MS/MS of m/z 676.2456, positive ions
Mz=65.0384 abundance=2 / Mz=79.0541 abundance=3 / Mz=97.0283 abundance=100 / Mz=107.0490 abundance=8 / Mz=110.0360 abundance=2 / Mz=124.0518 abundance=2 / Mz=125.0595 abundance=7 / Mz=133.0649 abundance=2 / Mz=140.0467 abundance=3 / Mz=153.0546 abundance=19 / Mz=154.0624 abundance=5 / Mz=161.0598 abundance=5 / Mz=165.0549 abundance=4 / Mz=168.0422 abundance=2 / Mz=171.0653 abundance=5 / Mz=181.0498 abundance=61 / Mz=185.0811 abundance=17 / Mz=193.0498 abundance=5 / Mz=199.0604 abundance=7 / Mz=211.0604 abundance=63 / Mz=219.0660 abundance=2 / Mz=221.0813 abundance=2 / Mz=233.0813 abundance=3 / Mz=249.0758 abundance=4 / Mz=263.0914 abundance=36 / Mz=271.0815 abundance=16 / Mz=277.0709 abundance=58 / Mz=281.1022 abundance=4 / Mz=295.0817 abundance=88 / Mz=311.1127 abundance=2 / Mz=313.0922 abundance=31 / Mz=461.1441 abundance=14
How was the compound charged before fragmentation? [M+NH4]+
Chemical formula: C29H38O17
What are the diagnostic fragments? 107.0490 = hydroxybenzyl
Structural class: Phenylpropanoids and polyketides > Tannins > Hydrolyzable tannins
Which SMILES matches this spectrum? COc1cc(C(=O)OCC2(O)COC(OCC3OC(Oc4c(OC)cc(CO)cc4OC)C(O)C(O)C3O)C2O)cc(OC)c1O
MS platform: Orbitrap ID-X
Which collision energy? stepped or merged NCE 15/20/60
